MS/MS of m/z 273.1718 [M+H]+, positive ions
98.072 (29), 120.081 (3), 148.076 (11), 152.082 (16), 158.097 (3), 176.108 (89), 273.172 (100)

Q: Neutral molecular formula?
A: C15H20N4O
Q: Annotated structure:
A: Cc1ccc(NC(=O)CCn2nc(C)nc2C)c(C)c1
Q: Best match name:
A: 3-(3,5-dimethyl-1H-1,2,4-triazol-1-yl)-N-(2,4-dimethylphenyl)propanamide
Q: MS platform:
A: Bruker timsTOF Pro 2
Q: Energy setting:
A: 20 eV
Q: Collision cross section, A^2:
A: 169.6
